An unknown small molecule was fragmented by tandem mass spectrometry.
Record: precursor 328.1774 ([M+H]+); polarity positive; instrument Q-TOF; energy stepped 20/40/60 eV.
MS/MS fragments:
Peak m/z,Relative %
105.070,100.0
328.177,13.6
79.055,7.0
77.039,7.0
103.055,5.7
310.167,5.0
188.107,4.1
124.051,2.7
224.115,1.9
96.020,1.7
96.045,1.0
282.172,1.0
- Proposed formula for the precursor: C17H22N5O2+
- Which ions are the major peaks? 310.167 C17H20N5O+; 105.070 C8H9+; 103.055 C8H7+; 79.055 C6H7+; 77.039 C6H5+
- formula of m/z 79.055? C6H7+
- Formula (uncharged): C17H21N5O2
- Determine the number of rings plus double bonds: 10
- Name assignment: 2-ethyl-N-{1-[(4-methylphenyl)methyl]-2-oxopyrrolidin-3-yl}-2H-1,2,3-triazole-4-carboxamide
- Which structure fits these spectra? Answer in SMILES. c1cc(CN2CCC(NC(=O)c3cnn(CC)n3)C2=O)ccc1C
